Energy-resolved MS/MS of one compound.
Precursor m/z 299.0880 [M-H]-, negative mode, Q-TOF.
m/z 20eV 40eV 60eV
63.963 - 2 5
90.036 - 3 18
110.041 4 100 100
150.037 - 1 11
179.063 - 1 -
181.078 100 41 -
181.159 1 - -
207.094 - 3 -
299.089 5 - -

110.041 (C6H5FN-) becomes the base peak at high energy, while 181.078 (C9H10FN2O-) holds that role at low energy.
Dominant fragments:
181.078 C9H10FN2O-, 150.037 C8H5FNO-, 110.041 C6H5FN-
Formula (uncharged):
C13H17FN2O3S
Structure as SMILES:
CN(CC(=O)Nc1cccc(F)c1)C1CCS(=O)(=O)C1
